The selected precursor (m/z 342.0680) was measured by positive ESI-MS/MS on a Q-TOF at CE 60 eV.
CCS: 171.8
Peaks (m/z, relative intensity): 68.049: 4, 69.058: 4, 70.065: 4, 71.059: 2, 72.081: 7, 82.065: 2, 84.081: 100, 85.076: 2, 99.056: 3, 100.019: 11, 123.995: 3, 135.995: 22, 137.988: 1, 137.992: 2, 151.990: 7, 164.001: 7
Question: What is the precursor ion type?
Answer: [M+H]+
Question: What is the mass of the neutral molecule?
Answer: 341.0601
Question: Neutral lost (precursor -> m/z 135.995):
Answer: C7H14N2O3S
Question: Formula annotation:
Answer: C14H16ClN3O3S
Question: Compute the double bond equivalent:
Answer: 8
Question: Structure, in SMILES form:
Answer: CCCC1C(=O)NCCN1S(=O)(=O)c1ccc(Cl)cc1C#N
Question: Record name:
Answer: 5-chloro-2-[(3-oxo-2-propylpiperazin-1-yl)sulfonyl]benzonitrile
